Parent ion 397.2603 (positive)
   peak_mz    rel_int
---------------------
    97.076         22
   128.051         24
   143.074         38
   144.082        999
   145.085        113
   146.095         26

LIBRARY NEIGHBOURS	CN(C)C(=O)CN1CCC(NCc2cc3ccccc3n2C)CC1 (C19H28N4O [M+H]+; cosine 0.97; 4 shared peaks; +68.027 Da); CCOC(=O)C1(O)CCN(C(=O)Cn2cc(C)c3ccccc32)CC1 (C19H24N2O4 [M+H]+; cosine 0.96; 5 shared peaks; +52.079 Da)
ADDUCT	[M+H]+
FORMULA	C23H32N4O2
PRECURSOR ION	C23H33N4O2+
FRAGMENTS	144.082 C10H10N+; 143.074 C10H9N+
SMILES	Cc1cc2ccccc2n1CC(=O)N1CCN(CC(=O)N2CCCCCC2)CC1
NAME	1-{4-[2-(azepan-1-yl)-2-oxoethyl]piperazin-1-yl}-2-(2-methyl-1H-indol-1-yl)ethan-1-one
INSTRUMENT	Bruker timsTOF Pro 2
COLLISION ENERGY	60 eV
CCS	196.6
